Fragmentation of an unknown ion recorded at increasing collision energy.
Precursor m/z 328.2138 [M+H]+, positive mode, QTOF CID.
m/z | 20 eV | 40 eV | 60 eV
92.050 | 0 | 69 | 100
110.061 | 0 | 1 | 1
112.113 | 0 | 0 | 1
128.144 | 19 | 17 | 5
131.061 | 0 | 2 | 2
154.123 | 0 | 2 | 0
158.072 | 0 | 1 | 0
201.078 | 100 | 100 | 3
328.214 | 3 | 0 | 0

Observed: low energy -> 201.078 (C10H9N4O+) base peak; high energy -> 92.050 (C6H6N+) base peak.
Fragment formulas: 201.078 C10H9N4O+; 128.144 C8H18N+; 92.050 C6H6N+
Predicted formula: C18H25N5O
Top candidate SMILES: CC(C)CC1CCN(C(=O)Nc2ccnn2Cc2ccccn2)C1
